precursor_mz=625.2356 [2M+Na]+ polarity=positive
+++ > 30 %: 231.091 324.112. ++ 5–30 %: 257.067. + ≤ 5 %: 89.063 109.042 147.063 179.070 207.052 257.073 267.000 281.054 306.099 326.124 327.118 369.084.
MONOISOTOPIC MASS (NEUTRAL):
301.1227
Give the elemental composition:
C16H16FN3O2
Best-matching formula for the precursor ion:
C32H32F2N6NaO4+
Fragment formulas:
324.112 C16H16FN3NaO2+; 231.091 C11H13FN2NaO+
Candidate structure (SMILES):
C1CN(Cc2ccc(F)cc2)C(=O)C1NC(=O)c1ccc[nH]1
Instrument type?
Bruker timsTOF Pro 2
CE:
60 eV
Collision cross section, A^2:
239.6
